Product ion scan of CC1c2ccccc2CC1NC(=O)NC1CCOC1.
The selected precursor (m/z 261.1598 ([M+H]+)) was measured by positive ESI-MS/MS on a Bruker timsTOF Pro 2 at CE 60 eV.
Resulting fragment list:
# large (30-100%)
91.0543
# medium (5-30%)
116.0620 115.0543 131.0856 129.0697 128.0620
# small (0-5%)
65.0387 127.0541
Ion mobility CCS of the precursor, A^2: 160.4
